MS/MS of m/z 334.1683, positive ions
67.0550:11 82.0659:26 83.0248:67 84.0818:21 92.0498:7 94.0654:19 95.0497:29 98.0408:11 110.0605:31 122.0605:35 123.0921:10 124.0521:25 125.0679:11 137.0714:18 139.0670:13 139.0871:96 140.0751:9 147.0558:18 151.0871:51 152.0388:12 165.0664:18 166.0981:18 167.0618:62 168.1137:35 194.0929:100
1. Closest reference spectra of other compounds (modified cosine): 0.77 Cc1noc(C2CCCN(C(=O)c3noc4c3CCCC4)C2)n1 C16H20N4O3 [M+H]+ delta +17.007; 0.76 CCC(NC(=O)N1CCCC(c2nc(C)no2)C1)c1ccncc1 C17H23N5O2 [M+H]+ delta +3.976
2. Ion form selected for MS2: [M+H]+
3. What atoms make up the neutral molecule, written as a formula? C16H20FN5O2
4. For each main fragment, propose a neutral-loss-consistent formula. 194.0929 C9H12N3O2+; 168.1137 C8H14N3O+; 167.0618 C8H8FN2O+; 151.0871 C8H11N2O+; 139.0871 C7H11N2O+
5. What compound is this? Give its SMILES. Cc1noc(C2CCCN(C(=O)NC(C)c3ccncc3F)C2)n1
6. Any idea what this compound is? N-[1-(3-fluoropyridin-4-yl)ethyl]-3-(3-methyl-1,2,4-oxadiazol-5-yl)piperidine-1-carboxamide
7. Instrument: Bruker timsTOF Pro 2
8. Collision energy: 40 eV
9. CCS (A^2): 175.9
